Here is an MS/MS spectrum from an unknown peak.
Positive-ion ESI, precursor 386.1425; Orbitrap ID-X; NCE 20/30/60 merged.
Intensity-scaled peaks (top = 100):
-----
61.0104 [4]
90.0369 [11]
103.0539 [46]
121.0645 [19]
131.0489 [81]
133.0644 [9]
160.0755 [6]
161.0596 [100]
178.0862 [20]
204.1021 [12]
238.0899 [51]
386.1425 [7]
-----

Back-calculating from [M+H]+, 386.1425 - 1.0073 yields a neutral mass of 385.1352 Da.
55 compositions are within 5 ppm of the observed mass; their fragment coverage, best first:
C14H23N7O2S2 -0.6 ppm, 100%
C21H23NO4S +1.2 ppm, 100%
C18H24FNO5S -1.8 ppm, 100%
Fragment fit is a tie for C21H23NO4S and C14H23N7O2S2. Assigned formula C21H23NO4S (+1.2 ppm, RDBE 11).
Peak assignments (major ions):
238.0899 C12H16NO2S+, loss of C9H8O2
204.1021 C12H14NO2+, loss of C9H10O2S
178.0862 C10H12NO2+, loss of C11H12O2S
161.0596 C10H9O2+, loss of C11H15NO2S
131.0489 C9H7O+, loss of C12H17NO3S
121.0645 C8H9O+, loss of C13H15NO3S
103.0539 C8H7+, loss of C13H17NO4S
Identified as C1CSC(c2ccc3c(c2)OCO3)CCN1C(=O)Cc1ccccc1OC (molecular formula C21H23NO4S).
